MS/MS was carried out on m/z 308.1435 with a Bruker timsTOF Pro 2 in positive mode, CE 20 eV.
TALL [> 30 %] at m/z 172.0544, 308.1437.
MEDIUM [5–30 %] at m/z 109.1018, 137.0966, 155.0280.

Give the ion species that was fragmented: [M+H]+
Can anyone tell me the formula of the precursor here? C15H22N3O2S+
What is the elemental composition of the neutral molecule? C15H21N3O2S
Best-matching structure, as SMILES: Cc1nc(CNC(=O)CC2CC3CCC2C3)sc1C(N)=O
